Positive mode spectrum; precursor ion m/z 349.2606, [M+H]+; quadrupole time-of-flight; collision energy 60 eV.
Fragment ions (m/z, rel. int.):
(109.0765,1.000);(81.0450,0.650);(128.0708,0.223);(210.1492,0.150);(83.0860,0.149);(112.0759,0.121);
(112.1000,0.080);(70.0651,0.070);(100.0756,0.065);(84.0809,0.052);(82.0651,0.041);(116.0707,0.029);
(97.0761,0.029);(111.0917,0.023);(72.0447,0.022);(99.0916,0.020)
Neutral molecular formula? C19H32N4O2
Report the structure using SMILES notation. CCn1ccnc1CN1CCCN(C(=O)COC2CCCCC2)CC1
